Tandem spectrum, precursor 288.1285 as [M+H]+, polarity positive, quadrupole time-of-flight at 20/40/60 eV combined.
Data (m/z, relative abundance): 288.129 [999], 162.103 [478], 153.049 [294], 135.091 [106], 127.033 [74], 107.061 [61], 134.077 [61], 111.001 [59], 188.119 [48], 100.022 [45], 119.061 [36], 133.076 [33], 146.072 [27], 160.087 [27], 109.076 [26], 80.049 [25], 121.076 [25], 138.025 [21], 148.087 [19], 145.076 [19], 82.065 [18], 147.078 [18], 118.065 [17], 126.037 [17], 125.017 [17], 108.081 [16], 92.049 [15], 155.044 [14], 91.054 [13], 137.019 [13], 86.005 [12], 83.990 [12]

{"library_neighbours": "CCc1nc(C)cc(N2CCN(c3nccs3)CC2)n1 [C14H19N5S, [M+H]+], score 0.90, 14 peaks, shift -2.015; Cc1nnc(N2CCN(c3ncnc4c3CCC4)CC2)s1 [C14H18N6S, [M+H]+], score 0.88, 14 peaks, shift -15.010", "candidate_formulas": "C9H21NO9 (-1.4 ppm), C12H24Cl2FNO (-2.3 ppm), C14H17N5S (+2.6 ppm), C13H19ClFN3O (+4.0 ppm); 25 CHNOPSFCl formulas within 10 ppm", "formula": "C14H17N5S", "precursor_ion": "C14H18N5S+", "smiles": "C1Cc2ncnc(N3CCN(c4nccs4)CC3)c2C1"}
